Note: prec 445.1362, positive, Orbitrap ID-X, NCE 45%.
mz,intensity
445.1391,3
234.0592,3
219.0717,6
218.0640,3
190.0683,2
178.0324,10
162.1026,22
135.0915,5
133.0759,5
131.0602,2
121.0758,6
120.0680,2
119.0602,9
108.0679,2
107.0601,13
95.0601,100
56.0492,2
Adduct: [M+H]+
Formula: C21H24N4O3S2
Smiles: O=S(=O)(c1ccc(-c2cnc(C3CCCC3)o2)s1)N1CCN(c2ccccn2)CC1
Name: 1-{[5-(2-CYCLOPENTYL-1,3-OXAZOL-5-YL)THIOPHEN-2-YL]SULFONYL}-4-(PYRIDIN-2-YL)PIPERAZINE
